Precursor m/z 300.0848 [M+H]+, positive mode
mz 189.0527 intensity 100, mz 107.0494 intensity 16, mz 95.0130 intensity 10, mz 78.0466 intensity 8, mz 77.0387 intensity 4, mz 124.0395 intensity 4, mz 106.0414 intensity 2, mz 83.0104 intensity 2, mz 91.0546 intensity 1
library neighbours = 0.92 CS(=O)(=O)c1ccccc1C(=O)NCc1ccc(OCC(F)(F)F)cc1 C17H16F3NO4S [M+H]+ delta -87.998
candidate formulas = C14H12F3NO3 (+2.0 ppm), C12H9F4N5 (-6.3 ppm), C8H15ClFN5O4 (-7.1 ppm), C14H18ClNO2S (+9.5 ppm); 45 CHNOPSFCl formulas within 10 ppm
formula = C14H12F3NO3
fragments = 189.0527 C9H8F3O+, 107.0494 C7H7O+, 95.0130 C5H3O2+
diagnostic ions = 107.0494 = hydroxybenzyl; 77.0387 = phenyl
rdbe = 8
groups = amide, benzene ring, furan, trifluoromethyl
name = N-{[4-(2,2,2-trifluoroethoxy)phenyl]methyl}furan-2-carboxamide
smiles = O=C(NCc1ccc(OCC(F)(F)F)cc1)c1ccco1
instrument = Bruker timsTOF Pro 2
collision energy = stepped 20/40/60 eV
ccs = 166.3
